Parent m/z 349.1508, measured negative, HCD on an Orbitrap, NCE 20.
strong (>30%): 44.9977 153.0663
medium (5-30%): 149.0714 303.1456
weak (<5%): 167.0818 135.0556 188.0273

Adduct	[M+HCOO]-
Formula	C15H20N4O3
Precursor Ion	C16H21N4O5-
Neutral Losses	CH2O2 (formic acid from the adduct) to 303.1456
Smiles	NC(=O)C1CCCCN1C(=O)Cn1cnc2c(c1=O)CCC2
